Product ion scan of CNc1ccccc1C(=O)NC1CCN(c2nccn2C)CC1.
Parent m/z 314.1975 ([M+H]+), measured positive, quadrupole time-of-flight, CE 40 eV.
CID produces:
ABUNDANT: m/z 134.0603 [C8H8NO+]
LESS ABUNDANT: m/z 91.0546 [C7H7+]	106.0656 [C7H8N+]	110.0716 [C5H8N3+]	116.0499 [C8H6N+]	164.1186 [C9H14N3+]	181.1455 [C9H17N4+]
LOW ABUNDANCE: m/z 77.0390 [C6H5+]	79.0547 [C6H7+]	132.0448 [C8H6NO+]	136.0865 [C7H10N3+]	207.1253 [C10H15N4O+]
